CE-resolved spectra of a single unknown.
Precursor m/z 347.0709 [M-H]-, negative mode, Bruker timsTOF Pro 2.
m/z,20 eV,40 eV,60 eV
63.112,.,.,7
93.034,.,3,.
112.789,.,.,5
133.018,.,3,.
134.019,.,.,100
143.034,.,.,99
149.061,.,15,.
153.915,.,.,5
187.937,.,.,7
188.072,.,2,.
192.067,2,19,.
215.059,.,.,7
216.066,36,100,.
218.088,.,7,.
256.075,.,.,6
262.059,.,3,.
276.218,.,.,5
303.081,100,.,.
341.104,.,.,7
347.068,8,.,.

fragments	303.081 C15H15N2O3S-; 192.067 C10H10NO3-; 149.061 C9H9O2-
formula	C16H16N2O5S
smiles	O=C(NCCc1nc(C(=O)O)cs1)c1ccc2c(c1)OCCCO2
